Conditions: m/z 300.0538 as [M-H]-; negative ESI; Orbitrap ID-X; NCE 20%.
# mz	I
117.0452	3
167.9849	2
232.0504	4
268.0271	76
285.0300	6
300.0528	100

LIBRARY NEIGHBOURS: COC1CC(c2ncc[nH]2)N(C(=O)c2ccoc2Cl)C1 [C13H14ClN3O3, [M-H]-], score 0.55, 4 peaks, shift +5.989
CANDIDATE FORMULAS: C15H12ClN3O2 (-2.4 ppm), C8H9ClFN9O (+2.7 ppm), C8H11F4N5OS (-3.2 ppm), C8H17ClFN5S2 (+4.3 ppm); 23 CHNOPSFCl formulas within 5 ppm
FORMULA: C15H12ClN3O2
GROUPS: amide; methoxy; benzene ring; pyrazole; aryl chloride
NAME: N-(5-chloro-2-methoxyphenyl)-1H-indazole-3-carboxamide
SMILES: COc1ccc(Cl)cc1NC(=O)c1n[nH]c2ccccc12
